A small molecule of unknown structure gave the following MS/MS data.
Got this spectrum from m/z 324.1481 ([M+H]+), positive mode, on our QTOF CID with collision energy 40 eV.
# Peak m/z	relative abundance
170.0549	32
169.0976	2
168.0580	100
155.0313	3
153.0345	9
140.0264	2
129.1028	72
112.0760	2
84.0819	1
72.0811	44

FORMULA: C16H22ClN3O2
SMILES: CCc1ccc(NCC(=O)NCC(=O)N2CCCC2)cc1Cl
NAME: 2-[(3-chloro-4-ethylphenyl)amino]-N-[2-oxo-2-(pyrrolidin-1-yl)ethyl]acetamide
